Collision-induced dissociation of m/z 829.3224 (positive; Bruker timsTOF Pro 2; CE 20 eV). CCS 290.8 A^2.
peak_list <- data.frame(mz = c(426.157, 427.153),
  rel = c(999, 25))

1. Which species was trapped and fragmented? [2M+Na]+
2. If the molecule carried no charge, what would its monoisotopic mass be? 403.1678
3. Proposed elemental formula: C19H25N5O3S
